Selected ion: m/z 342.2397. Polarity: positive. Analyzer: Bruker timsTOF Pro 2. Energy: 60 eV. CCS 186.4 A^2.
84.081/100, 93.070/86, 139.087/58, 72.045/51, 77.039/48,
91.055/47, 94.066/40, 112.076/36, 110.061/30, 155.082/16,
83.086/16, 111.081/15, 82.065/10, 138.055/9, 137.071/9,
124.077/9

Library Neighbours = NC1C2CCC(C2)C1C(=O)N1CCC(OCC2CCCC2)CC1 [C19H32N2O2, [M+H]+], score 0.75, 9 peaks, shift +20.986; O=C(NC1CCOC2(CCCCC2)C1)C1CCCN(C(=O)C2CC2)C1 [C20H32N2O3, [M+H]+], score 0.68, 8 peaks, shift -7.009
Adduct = [M+H]+
Candidate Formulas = C17H31N3O4 (+2.8 ppm), C17H31F4NO (-5.1 ppm), C10H28FN9O3 (+7.4 ppm); 20 CHNOPSFCl formulas within 10 ppm
Formula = C17H31N3O4
Fragments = 139.087 C7H11N2O+; 93.070 C7H9+; 84.081 C5H10N+; 77.039 C6H5+; 72.045 C3H6NO+
Groups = ester, amide, methoxy, urea, piperidine
Name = methyl 2-({[1-(dimethylcarbamoyl)piperidin-3-yl]formamido}methyl)-4-methylpentanoate
Smiles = COC(=O)C(CNC(=O)C1CCCN(C(=O)N(C)C)C1)CC(C)C
